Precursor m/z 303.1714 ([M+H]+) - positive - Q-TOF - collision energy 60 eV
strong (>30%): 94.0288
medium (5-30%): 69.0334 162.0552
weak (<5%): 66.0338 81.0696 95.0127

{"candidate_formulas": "C17H22N2O3 (+3.6 ppm), C15H19FN6 (-4.6 ppm), C12H20F2N6O (-8.4 ppm), C14H23F5O (-9.2 ppm); 23 CHNOPSFCl formulas within 10 ppm", "formula": "C17H22N2O3", "precursor_ion": "C17H23N2O3+", "rdbe": "8", "name": "9-{[2-(furan-2-yl)-5-methyl-1,3-oxazol-4-yl]methyl}-6-oxa-9-azaspiro[4.5]decane", "smiles": "Cc1oc(-c2ccco2)nc1CN1CCOC2(CCCC2)C1"}
